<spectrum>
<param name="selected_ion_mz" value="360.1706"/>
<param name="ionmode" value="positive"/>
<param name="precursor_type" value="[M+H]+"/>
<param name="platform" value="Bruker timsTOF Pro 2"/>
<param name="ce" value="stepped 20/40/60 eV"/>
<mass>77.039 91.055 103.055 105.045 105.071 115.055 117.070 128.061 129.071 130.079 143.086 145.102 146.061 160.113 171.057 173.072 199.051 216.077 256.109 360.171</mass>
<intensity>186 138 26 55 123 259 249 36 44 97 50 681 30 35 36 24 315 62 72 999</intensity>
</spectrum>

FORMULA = C22H21N3O2
GROUPS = amide; benzene ring
SMILES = CCC1Cc2ccccc2CN1C(=O)c1ccc(=O)n(-c2ccccc2)n1
